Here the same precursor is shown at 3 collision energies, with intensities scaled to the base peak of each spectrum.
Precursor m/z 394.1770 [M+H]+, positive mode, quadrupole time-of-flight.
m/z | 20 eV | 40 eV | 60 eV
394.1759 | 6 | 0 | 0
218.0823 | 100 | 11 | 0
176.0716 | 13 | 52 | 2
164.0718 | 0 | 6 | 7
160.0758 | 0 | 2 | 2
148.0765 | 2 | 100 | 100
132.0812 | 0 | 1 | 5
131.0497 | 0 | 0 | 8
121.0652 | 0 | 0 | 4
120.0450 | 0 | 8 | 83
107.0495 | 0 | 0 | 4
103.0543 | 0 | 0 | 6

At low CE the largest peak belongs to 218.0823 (C12H12NO3+); by high CE, 148.0765 (C9H10NO+) is largest.
1. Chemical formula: C22H23N3O4
2. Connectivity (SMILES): CC1Oc2ccccc2N(CCC(=O)N2CC(C(N)=O)Cc3ccccc32)C1=O
